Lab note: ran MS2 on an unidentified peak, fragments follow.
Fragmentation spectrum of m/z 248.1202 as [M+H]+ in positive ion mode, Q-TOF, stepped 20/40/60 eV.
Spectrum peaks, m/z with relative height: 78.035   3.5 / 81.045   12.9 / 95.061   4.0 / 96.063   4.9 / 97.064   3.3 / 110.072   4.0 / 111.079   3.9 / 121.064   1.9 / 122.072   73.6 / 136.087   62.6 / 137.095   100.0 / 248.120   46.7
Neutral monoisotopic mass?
247.1121
What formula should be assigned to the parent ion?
C13H15FN3O+
Which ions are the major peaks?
136.087 C7H10N3+; 110.072 C5H8N3+
Formula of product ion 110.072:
C5H8N3+
Name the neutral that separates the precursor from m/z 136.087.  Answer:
C6H5FO
Chemical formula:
C13H14FN3O
Double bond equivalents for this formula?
8
Does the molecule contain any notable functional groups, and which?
benzene ring, aryl fluoride
Annotation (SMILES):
Cn1c(COc2cccc(F)c2)nnc1C1CC1
